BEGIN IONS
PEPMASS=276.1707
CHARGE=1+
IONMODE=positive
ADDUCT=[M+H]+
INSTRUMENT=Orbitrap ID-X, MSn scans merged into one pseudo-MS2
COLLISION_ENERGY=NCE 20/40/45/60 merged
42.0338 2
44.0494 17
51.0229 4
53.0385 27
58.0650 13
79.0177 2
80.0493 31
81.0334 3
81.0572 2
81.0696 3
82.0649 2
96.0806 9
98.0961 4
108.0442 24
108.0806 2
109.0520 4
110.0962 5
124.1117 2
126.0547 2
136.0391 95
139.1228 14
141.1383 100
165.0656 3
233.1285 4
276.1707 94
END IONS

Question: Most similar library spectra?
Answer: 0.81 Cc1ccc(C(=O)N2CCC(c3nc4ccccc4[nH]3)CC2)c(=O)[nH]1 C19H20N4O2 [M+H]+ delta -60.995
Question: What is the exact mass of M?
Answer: 275.1634
Question: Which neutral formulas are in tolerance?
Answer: C15H21N3O2 (+0.2 ppm), C8H21N9S (-2.3 ppm), C10H22ClN7 (+3.3 ppm), C12H22FN3O3 (-4.0 ppm), C10H21F4N3O (+4.9 ppm)
Question: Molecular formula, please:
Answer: C15H21N3O2
Question: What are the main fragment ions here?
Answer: 141.1383 C8H17N2+; 136.0391 C7H6NO2+; 80.0493 C5H6N+
Question: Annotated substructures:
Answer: amide; tertiary amine; pyridine; pyrrolidine
Question: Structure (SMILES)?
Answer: CN1CC2CN(C(=O)Cc3cncc(O)c3)CC2(C)C1
